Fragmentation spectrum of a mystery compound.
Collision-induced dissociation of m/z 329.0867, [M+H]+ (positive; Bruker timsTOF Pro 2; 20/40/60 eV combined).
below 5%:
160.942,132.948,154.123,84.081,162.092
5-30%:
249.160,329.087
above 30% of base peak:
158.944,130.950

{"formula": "C14H21BrN2O2", "smiles": "CC(C)C(=O)NC1CCCN(Cc2ccc(Br)o2)C1"}
